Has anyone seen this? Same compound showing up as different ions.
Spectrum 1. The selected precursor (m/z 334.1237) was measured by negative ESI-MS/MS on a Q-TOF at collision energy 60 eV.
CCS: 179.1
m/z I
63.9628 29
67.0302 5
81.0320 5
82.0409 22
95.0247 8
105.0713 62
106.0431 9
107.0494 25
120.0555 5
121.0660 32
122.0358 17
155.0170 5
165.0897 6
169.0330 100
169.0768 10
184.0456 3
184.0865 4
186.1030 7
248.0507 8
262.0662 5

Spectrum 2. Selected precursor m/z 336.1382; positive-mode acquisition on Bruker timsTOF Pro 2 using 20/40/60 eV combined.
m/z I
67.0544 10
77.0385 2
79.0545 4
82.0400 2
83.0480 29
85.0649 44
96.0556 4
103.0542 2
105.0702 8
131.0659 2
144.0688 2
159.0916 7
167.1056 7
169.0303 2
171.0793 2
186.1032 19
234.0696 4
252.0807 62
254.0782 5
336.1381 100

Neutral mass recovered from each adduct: 335.1310 from 334.1237 as [M-H]-, 335.1309 from 336.1382 as [M+H]+.
Formula: C16H21N3O3S
Fragments: from the [M-H]- precursor, 169.0330 C8H9O2S-, 122.0358 C5H4N3O-, 105.0713 C8H9-, 82.0409 C3H4N3-, 63.9628 O2S-
Smiles: O=S(=O)(Nc1ccnn1C1CCCOC1)c1cccc(CC)c1
